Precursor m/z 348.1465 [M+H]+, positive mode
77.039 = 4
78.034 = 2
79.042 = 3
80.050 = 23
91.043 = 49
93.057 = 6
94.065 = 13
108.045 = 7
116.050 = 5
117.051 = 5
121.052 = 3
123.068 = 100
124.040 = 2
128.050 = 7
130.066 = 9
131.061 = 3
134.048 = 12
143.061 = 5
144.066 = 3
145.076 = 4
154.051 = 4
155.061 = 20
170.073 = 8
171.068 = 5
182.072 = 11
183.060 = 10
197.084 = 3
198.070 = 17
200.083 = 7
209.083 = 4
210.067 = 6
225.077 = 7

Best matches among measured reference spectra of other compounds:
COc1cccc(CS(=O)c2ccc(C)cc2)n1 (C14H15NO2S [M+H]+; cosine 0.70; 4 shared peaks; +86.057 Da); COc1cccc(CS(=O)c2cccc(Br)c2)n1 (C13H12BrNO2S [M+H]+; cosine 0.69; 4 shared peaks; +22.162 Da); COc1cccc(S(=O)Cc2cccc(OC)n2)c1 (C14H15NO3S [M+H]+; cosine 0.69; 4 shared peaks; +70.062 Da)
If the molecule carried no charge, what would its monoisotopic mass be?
347.1382
Formula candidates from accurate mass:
C14H20F3N5S (+0.2 ppm), C11H19ClFN9O (+2.0 ppm), C19H17N5O2 (+2.9 ppm), C16H27ClNO3P (-7.2 ppm); 63 CHNOPSFCl formulas within 10 ppm
Elemental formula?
C19H17N5O2
Exercise: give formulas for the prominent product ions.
123.068 C5H7N4+; 91.043 C6H5N+; 80.050 C5H6N+
From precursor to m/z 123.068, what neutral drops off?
C14H11NO2
Structure, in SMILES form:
c1ccc(C)c(-n2ncc3c(=O)n(Cc4ccnc(OC)c4)cnc32)c1
Instrument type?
Bruker timsTOF Pro 2
CE:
60 eV
Collision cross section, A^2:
189.7
